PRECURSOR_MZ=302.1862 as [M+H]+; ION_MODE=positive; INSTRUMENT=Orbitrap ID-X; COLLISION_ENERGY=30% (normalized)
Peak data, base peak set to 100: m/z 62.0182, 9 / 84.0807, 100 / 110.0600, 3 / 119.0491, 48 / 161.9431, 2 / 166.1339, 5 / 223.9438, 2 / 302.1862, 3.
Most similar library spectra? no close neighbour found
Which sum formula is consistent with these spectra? C17H23N3O2
Which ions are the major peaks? 166.1339 C9H16N3+, 119.0491 C8H7O+, 110.0600 C6H8NO+, 84.0807 C5H10N+
What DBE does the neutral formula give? 8
Which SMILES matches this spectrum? Cc1ccc(C(=O)N2CCN(C(=O)CN3CCCC3)C2)cc1
